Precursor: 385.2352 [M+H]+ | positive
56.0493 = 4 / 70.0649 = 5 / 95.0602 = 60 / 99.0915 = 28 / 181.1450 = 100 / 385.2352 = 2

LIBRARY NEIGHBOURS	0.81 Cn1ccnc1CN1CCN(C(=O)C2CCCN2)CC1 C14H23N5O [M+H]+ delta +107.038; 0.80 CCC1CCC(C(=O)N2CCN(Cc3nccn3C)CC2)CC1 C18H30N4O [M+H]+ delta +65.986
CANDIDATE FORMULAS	C20H28N6O2 (+1.4 ppm), C18H33N4O3P (-2.9 ppm), C15H29ClN10 (+3.7 ppm), C16H36N2O6S (-3.9 ppm); 27 CHNOPSFCl formulas within 5 ppm
FORMULA	C20H28N6O2
FRAGMENTS	181.1450 C9H17N4+; 99.0915 C5H11N2+; 95.0602 C5H7N2+
SMILES	CC(C)C(=O)Nc1ccc(NC(=O)N2CCN(Cc3nccn3C)CC2)cc1
INSTRUMENT	Orbitrap ID-X
COLLISION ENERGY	NCE 20/30/60 merged
